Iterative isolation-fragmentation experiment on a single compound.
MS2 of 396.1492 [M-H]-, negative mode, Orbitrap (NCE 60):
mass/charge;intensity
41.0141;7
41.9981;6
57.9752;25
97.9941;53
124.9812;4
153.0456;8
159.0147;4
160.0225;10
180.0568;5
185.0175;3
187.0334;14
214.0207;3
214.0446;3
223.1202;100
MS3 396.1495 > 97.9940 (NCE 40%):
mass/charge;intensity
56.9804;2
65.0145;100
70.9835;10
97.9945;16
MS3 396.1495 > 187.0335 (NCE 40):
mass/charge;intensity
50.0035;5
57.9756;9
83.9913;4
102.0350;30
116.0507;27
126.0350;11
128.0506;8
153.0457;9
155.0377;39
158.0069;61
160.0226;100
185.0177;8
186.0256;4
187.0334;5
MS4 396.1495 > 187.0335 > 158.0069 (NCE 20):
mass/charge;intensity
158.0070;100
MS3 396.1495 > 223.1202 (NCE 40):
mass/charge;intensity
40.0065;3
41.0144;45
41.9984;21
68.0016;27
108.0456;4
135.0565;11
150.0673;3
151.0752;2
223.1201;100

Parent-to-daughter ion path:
C20H22N5O2S- -(C17H20N3O2)-> C3H2N2S-
C20H22N5O2S- -(C10H15N3O2)-> C10H7N2S- -(CH3N)-> C9H4NS-
Formula	C20H23N5O2S
Smiles	CN(C)C(=O)N1CCC(C(=O)Nc2ncc(Cc3ccc(C#N)cc3)s2)CC1
